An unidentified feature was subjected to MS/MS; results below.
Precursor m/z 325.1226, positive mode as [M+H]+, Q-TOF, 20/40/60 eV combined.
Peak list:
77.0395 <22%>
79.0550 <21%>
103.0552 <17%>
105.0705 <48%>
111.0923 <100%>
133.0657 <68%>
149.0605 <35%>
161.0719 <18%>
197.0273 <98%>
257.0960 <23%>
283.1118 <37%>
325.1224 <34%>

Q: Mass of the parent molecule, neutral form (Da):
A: 324.1144
Q: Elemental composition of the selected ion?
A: C15H21N2O4S+
Q: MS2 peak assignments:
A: 283.1118 C13H19N2O3S+; 257.0960 C11H17N2O3S+; 197.0273 C9H9O3S+; 133.0657 C9H9O+; 111.0923 C6H11N2+; 105.0705 C8H9+; 79.0550 C6H7+; 77.0395 C6H5+
Q: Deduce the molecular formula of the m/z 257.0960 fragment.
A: C11H17N2O3S+
Q: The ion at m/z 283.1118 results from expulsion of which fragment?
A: C2H2O
Q: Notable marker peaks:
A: 77.0395 = phenyl
Q: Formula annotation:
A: C15H20N2O4S
Q: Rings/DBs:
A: 7
Q: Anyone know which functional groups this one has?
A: lactam; sulfonamide; benzene ring
Q: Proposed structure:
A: CC1CC(=O)NCCN1S(=O)(=O)c1ccc2c(c1)CCCO2
Q: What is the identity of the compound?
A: 1-(3,4-dihydro-2H-1-benzopyran-6-sulfonyl)-7-methyl-1,4-diazepan-5-one
